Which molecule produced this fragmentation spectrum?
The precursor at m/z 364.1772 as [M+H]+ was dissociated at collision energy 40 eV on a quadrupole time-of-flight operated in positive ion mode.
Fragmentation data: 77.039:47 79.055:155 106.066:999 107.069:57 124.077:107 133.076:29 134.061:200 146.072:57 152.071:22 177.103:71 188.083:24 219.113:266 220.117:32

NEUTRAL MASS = 363.1695
PRECURSOR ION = C20H22N5O2+
FRAGMENTS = 219.113 C12H15N2O2+, 134.061 C8H8NO+, 106.066 C7H8N+
FORMULA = C20H21N5O2
RDBE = 13
GROUPS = amide; benzene ring; pyridine; morpholine
SMILES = c1ccccc1-n1ncnc1C1COCCN1C(=O)c1cccc(CC)n1
